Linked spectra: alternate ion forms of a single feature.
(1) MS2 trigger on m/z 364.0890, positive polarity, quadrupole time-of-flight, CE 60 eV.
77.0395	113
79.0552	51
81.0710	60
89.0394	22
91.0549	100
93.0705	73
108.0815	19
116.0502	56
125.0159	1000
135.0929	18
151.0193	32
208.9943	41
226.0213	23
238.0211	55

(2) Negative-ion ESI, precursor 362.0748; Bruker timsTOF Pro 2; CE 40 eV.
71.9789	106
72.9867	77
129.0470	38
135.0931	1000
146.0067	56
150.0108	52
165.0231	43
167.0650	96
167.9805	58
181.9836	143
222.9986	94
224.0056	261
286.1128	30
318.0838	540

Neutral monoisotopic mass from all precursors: 363.0817 from 364.0890 as [M+H]+, 363.0821 from 362.0748 as [M-H]-.
Q: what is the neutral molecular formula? C17H18ClN3O2S. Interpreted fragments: from the [M-H]- precursor, 318.0838 C16H17ClN3S-; 224.0056 C9H7ClN3S-. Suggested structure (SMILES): O=C(O)C12CCCC1CN(c1nnc(Cc3ccc(Cl)cc3)s1)C2.
